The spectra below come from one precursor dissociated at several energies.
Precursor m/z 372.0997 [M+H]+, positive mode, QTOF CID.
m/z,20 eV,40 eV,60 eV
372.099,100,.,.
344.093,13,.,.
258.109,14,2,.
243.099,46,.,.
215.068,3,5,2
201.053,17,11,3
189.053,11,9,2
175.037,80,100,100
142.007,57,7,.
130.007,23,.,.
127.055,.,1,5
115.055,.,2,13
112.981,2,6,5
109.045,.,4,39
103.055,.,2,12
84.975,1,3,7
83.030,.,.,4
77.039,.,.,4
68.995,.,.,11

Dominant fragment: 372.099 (C16H17F3N3O2S+) at low energy, 175.037 (C8H6F3O+) at high energy.
1. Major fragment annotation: 243.099 C13H14F3O+, 201.053 C10H8F3O+, 189.053 C9H8F3O+, 175.037 C8H6F3O+, 142.007 C4H4N3OS+, 130.007 C3H4N3OS+, 115.055 C9H7+, 103.055 C8H7+
2. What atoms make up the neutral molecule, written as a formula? C16H16F3N3O2S
3. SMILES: CC1(Cc2ccc(OC(F)(F)F)cc2)CCCN1C(=O)c1csnn1
